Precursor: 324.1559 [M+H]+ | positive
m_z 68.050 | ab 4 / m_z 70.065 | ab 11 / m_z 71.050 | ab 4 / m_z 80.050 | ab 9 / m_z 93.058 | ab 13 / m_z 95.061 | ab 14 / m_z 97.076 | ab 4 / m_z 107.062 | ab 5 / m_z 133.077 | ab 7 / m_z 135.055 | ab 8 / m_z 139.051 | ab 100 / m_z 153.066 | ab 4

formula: C15H21N3O5
smiles: Cn1nc(C2CCCN(C(=O)OC3CCOC3)C2)cc1C(=O)O
instrument: Bruker timsTOF Pro 2
collision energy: 60 eV
ccs: 173.4
